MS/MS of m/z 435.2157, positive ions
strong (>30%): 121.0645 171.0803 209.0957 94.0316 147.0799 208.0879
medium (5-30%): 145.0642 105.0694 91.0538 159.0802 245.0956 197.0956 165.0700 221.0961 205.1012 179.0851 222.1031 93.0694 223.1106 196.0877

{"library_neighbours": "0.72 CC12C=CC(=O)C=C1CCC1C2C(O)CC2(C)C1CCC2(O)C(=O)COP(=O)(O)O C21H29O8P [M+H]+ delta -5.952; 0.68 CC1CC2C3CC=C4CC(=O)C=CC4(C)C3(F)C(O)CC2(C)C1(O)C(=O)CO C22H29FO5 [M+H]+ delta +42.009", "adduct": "[M+H]+", "formula": "C24H31FO6", "class": "Steroids and steroid derivatives / Hydroxysteroids", "name": "flunisolide", "smiles": "CC1(C)OC2CC3C4CC(F)C5=CC(=O)C=CC5(C)C4C(O)CC3(C)C2(C(=O)CO)O1", "instrument": "Orbitrap ID-X", "collision_energy": "NCE 60"}
